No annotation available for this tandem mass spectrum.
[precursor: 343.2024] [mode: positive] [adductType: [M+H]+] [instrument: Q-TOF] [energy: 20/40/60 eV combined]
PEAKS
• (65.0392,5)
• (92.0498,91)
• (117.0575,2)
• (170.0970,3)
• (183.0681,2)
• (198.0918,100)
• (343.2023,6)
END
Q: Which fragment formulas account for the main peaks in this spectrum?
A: 198.0918 C13H12NO+; 170.0970 C12H12N+; 92.0498 C6H6N+; 65.0392 C5H5+
Q: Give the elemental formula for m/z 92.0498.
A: C6H6N+
Q: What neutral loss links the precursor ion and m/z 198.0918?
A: C7H15NO2
Q: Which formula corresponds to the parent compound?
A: C20H26N2O3
Q: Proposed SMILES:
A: COCC1CC(OC)CN1Cc1ccc(OCc2ccccn2)cc1
